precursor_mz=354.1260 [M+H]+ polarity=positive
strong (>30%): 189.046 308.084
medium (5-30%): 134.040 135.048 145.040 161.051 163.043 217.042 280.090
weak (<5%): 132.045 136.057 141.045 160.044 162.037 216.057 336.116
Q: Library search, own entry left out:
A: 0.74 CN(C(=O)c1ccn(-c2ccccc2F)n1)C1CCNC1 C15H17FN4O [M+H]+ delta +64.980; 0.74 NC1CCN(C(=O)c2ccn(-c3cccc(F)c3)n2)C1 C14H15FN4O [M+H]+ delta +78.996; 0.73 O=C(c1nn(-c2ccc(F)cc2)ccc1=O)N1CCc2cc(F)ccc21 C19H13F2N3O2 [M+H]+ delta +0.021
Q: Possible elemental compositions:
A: C19H16FN3O3 (+3.3 ppm), C15H20F4NO2P (+5.5 ppm), C9H22F2N3O7P (+6.7 ppm), C11H23F3NO6P (-7.9 ppm), C14H25ClNO5P (+8.0 ppm); 82 CHNOPSFCl formulas within 10 ppm
Q: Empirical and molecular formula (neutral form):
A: C19H16FN3O3
Q: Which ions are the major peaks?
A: 308.084 C17H11FN3O2+, 189.046 C10H6FN2O+, 161.051 C9H6FN2+
Q: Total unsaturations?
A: 13
Q: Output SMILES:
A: CCOc1ccccc1NC(=O)c1nn(-c2ccc(F)cc2)ccc1=O
Q: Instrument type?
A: Bruker timsTOF Pro 2
Q: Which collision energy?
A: 40 eV
Q: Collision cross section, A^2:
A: 250.6
